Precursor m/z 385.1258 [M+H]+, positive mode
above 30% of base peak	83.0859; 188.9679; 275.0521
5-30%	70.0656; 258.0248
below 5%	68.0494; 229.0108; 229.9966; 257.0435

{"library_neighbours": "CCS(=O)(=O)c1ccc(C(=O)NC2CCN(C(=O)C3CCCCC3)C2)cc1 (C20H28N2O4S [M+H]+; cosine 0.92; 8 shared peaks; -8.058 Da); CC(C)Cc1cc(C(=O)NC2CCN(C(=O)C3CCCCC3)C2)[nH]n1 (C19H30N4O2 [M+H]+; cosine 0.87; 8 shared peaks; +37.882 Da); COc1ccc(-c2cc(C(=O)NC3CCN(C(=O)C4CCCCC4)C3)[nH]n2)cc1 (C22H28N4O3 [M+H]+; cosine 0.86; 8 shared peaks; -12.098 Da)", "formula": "C17H24N2O4S2", "fragments": "275.0521 C10H15N2O3S2+; 258.0248 C10H12NO3S2+; 188.9679 C6H5O3S2+; 83.0859 C6H11+; 70.0656 C4H8N+", "groups": "amide, sulfone, pyrrolidine, thiophene", "smiles": "CS(=O)(=O)c1cc(C(=O)NC2CCN(C(=O)C3CCCCC3)C2)cs1", "instrument": "Bruker timsTOF Pro 2", "collision_energy": "40 eV", "ccs": "199.5"}
